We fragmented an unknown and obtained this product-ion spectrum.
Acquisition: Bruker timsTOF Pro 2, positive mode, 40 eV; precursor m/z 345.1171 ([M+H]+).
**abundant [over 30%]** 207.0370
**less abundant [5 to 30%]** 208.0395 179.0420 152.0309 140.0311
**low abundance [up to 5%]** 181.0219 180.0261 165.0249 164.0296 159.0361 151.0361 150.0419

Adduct [M+H]+ -> M = 345.1171 - 1.0073 = 344.1098 Da
83 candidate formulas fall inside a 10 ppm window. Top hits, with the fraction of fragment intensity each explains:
C12H12N10O3 +1.3 ppm, 100%
C10H14F2N10S +1.9 ppm, 100%
C17H14F2N4O2 +3.9 ppm, 100%
Candidates C17H14F2N4O2 and C12H12N10O3 share identical fragment coverage; final call C17H14F2N4O2 (+3.9 ppm, RDBE 12).
Fragment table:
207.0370 C10H5F2N2O+, loss of C7H10N2O
179.0420 C9H5F2N2+, loss of C8H10N2O2
Spectrum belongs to 1-(2,4-difluorophenyl)-N-(2-methoxypyridin-3-yl)-N-methyl-1H-pyrazole-4-carboxamide (C17H14F2N4O2); structure given as COc1ncccc1N(C)C(=O)c1cnn(-c2ccc(F)cc2F)c1.
